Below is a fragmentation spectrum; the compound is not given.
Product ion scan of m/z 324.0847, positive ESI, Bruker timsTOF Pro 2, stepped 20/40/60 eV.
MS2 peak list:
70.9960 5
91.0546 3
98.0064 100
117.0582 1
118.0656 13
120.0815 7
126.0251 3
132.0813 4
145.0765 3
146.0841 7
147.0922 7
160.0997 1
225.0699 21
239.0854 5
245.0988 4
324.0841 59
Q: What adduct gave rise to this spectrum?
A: [M+H]+
Q: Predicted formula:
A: C14H17N3O2S2
Q: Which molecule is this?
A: 1-methanesulfonyl-4-[(1,3-thiazol-5-yl)methyl]-2,3,4,5-tetrahydro-1H-1,4-benzodiazepine
Q: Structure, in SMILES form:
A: CS(=O)(=O)N1CCN(Cc2cncs2)Cc2ccccc21
